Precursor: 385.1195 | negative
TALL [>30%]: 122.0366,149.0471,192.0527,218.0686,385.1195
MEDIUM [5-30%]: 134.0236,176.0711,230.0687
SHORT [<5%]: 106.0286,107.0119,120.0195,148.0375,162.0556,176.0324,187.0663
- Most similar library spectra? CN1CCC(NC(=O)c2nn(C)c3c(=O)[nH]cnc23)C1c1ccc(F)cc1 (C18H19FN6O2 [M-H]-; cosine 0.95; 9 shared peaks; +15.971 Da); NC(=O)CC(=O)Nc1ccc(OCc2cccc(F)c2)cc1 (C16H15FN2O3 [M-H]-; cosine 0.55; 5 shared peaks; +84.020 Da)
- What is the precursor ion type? [M-H]-
- Candidate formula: C18H19ClN6O2
- Assigned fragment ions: 230.0687 C10H8N5O2-, 218.0686 C9H8N5O2-, 192.0527 C7H6N5O2-, 149.0471 C6H5N4O-, 106.0286 C6H4NO-
- Molecular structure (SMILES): CN1CCC(NC(=O)c2nn(C)c3c(=O)[nH]cnc23)C1c1ccc(Cl)cc1
- Which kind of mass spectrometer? Bruker timsTOF Pro 2
- CE: 40 eV
- Collision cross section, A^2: 197.7
